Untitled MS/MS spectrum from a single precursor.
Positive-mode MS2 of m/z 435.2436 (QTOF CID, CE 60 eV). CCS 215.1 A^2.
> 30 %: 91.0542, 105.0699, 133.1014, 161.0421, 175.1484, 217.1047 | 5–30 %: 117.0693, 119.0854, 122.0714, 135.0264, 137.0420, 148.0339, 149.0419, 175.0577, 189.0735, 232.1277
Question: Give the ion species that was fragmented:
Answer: [M+H]+
Question: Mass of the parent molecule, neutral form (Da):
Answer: 434.2352
Question: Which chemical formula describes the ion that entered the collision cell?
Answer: C22H35N4O3S+
Question: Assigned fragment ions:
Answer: 217.1047 C14H17S+; 122.0714 C6H8N3+; 91.0542 C7H7+
Question: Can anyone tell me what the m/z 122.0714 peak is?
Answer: C6H8N3+
Question: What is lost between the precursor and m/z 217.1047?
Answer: C8H18N4O3
Question: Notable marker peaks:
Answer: 91.0542 = benzyl/tropylium
Question: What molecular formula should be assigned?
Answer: C22H34N4O3S
Question: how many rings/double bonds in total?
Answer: 8
Question: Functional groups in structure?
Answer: sulfonamide; benzene ring
Question: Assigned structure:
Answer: CC(C)c1cc(C(C)C)c(S(=O)(=O)NCc2nnc(C3CCOC3)[nH]2)c(C(C)C)c1
